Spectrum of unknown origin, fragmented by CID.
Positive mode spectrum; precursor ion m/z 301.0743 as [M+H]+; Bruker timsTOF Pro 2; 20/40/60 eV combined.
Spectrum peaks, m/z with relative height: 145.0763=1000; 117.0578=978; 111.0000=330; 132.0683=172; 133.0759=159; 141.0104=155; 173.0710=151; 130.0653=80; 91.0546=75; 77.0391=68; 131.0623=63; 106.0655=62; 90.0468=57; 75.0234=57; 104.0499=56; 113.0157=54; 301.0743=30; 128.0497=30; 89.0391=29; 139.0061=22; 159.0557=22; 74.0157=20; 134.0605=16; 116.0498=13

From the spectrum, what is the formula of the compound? C16H13ClN2O2. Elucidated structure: N#CCc1ccccc1NC(=O)COc1cccc(Cl)c1.
